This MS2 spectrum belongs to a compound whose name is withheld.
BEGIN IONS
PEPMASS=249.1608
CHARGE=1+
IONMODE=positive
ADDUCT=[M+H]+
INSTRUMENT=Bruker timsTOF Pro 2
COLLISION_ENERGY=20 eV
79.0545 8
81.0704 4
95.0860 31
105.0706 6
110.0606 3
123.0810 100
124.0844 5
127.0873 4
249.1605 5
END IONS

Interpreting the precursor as [M+H]+ gives M = 249.1608 - 1.0073, i.e. 248.1535 Da.
Candidates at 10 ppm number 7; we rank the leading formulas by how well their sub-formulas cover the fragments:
C14H20N2O2 +4.2 ppm, 97%
C7H20N8S +1.5 ppm, 27%
C11H21FN2O3 -0.4 ppm, 24%
For C14H20N2O2, m/z 105.0706 corresponds to C8H9+; C7H20N8S offers no such fragment.
The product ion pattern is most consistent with C14H20N2O2 (mass error +4.2 ppm, RDBE 6).
Fragment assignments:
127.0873 C6H11N2O+, loss of C8H10O
123.0810 C8H11O+, loss of C6H10N2O
105.0706 C8H9+, loss of C6H12N2O2
95.0860 C7H11+, loss of C7H10N2O2
79.0545 C6H7+, loss of C8H14N2O2
Conclusion: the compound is CCc1onc(C)c1NC(=O)C1CC12CCCC2, formula C14H20N2O2.
